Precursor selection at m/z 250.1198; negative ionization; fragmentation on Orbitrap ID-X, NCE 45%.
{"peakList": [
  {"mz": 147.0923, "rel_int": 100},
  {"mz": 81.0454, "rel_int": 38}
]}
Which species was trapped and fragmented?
[M-H]-
From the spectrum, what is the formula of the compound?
C12H17N3O3
Top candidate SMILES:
Cc1cc(C(=O)NC2CCC(C(=O)O)CC2)n[nH]1
